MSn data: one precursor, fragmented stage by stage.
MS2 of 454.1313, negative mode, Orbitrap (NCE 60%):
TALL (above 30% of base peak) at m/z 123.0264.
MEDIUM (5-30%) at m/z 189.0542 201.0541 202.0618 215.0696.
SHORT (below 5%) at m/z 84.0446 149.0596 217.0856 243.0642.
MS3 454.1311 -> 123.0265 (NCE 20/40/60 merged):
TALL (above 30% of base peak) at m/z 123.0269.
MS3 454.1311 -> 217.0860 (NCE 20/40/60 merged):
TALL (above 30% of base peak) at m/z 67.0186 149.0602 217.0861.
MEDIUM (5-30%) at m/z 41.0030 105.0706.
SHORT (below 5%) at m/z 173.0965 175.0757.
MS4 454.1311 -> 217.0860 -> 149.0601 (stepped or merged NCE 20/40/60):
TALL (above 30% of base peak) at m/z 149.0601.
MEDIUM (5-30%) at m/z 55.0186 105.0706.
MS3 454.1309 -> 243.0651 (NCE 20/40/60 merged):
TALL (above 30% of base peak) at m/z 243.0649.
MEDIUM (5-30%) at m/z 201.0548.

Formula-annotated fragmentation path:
C24H24NO6S- -(C17H17NO6)-> C7H7S-
C24H24NO6S- -(C11H11NO3S)-> C13H13O3- -(C4H4O)-> C9H9O2-
C24H24NO6S- -(C10H13NO2S)-> C14H11O4-
1. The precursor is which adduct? [M-H]-
2. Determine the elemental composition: C24H25NO6S
3. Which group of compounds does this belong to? Organic acids and derivatives / Carboxylic acids and derivatives
4. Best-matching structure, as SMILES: Cc1c(CCC(=O)NC(CSCc2ccccc2)C(=O)O)c(=O)oc2c(C)c(O)ccc12
5. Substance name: EiM07-29140
